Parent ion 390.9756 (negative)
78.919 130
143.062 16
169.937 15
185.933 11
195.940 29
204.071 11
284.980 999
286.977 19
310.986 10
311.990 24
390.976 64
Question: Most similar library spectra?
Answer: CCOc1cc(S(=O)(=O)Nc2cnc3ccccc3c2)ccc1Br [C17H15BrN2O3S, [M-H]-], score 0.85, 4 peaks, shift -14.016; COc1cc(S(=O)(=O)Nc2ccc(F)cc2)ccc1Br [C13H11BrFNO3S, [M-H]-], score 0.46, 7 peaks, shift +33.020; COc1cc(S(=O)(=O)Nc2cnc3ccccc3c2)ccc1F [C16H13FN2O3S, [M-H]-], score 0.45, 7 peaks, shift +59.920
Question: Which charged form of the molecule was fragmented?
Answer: [M-H]-
Question: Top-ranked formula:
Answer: C16H13BrN2O3S
Question: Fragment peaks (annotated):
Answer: 78.919 Br-
Question: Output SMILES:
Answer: COc1cc(S(=O)(=O)Nc2cnc3ccccc3c2)ccc1Br
Question: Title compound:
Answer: 4-bromo-3-methoxy-N-(quinolin-3-yl)benzene-1-sulfonamide
Question: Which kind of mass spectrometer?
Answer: Bruker timsTOF Pro 2
Question: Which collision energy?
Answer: 40 eV
Question: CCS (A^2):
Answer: 180.7
